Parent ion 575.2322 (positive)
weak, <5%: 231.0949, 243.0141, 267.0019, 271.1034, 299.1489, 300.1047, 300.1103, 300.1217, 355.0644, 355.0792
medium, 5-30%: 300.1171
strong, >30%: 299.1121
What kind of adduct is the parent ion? [2M+Na]+
Neutral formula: C13H16N4O3
Which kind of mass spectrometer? Bruker timsTOF Pro 2
Which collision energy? 40 eV
Collision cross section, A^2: 223.8
